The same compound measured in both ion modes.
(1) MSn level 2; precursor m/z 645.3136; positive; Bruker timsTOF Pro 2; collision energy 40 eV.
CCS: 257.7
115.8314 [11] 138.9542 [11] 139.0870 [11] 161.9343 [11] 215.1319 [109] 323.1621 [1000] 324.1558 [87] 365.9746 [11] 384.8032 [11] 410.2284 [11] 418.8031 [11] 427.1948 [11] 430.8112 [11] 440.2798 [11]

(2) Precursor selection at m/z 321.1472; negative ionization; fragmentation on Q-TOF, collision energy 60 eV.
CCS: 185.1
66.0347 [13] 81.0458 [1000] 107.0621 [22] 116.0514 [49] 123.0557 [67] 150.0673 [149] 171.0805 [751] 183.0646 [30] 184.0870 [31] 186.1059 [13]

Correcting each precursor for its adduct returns 322.1532 from 645.3136 as [2M+H]+, 322.1545 from 321.1472 as [M-H]-.
{"formula": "C17H18N6O", "fragments": "from the [M-H]- precursor, 150.0673 C7H8N3O-; 123.0557 C6H7N2O-; 81.0458 C4H5N2-", "name": "5-{3-benzyl-5H,6H,7H,8H-[1,2,4]triazolo[4,3-a]pyrazine-7-carbonyl}-3-methyl-1H-pyrazole", "smiles": "C1CN(C(=O)c2cc(C)n[nH]2)Cc2nnc(Cc3ccccc3)n21"}
